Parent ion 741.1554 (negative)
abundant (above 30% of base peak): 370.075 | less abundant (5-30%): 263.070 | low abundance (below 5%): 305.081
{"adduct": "[2M-H]-", "formula": "C14H18ClN5O3S", "fragments": "263.070 C12H12ClN4O-", "smiles": "NS(=O)(=O)CCN1CCN(C(=O)c2n[nH]c3ccc(Cl)cc23)CC1", "name": "2-[4-(5-chloro-1H-indazole-3-carbonyl)piperazin-1-yl]ethane-1-sulfonamide", "instrument": "Bruker timsTOF Pro 2", "collision_energy": "20/40/60 eV combined", "ccs": "251.1"}
